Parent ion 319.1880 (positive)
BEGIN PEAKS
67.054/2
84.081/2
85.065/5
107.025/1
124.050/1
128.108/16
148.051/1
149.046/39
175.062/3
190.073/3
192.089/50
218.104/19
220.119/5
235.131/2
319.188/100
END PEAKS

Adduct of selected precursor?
[M+H]+
Formula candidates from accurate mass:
C15H22N6O2 (+0.9 ppm), C10H25F3N6S (-2.0 ppm), C17H28F2OS (-6.8 ppm), C13H21F3N6 (+8.6 ppm), C12H26N6O2S (-9.7 ppm); 24 CHNOPSFCl formulas within 10 ppm
Which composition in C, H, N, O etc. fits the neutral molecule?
C15H22N6O2
What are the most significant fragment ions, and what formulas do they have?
218.104 C10H12N5O+, 192.089 C8H10N5O+, 149.046 C6H5N4O+
Q: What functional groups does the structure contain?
tertiary amine, piperazine, pyrazole, pyrimidine
Resolved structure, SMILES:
Cn1ncc2c(=O)[nH]c(N3CCN(CC4CCCO4)CC3)nc21
Instrument:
Bruker timsTOF Pro 2
Which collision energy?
stepped 20/40/60 eV
CCS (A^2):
181.1
